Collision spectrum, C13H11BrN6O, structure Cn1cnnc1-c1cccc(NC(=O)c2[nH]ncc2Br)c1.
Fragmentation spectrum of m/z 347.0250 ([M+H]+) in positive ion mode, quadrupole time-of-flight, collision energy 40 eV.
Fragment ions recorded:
(134.0733,26)
(158.0720,48)
(172.9347,213)
(175.0980,999)
(176.0961,26)
(201.0767,316)
(239.0933,39)
(347.0255,62)
